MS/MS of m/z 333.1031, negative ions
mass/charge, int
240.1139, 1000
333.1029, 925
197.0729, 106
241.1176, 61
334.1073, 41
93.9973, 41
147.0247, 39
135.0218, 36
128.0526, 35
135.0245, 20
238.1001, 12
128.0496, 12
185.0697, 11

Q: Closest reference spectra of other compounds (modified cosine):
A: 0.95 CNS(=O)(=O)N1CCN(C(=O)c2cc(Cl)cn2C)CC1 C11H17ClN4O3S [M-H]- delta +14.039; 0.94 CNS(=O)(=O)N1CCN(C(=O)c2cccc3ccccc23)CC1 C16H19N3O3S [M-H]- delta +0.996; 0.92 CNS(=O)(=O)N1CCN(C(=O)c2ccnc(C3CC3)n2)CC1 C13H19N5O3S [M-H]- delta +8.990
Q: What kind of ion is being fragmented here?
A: [M-H]-
Q: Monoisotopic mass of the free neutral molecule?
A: 334.1100
Q: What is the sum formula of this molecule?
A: C15H18N4O3S
Q: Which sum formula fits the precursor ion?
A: C15H17N4O3S-
Q: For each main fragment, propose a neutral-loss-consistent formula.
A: 240.1139 C14H14N3O-; 197.0729 C12H9N2O-; 135.0218 C3H7N2O2S-; 93.9973 CH4NO2S-
Q: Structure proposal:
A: CNS(=O)(=O)N1CCN(C(=O)c2nccc3ccccc23)CC1
Q: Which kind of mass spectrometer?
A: Bruker timsTOF Pro 2
Q: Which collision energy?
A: 20 eV
Q: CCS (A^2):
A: 182.5
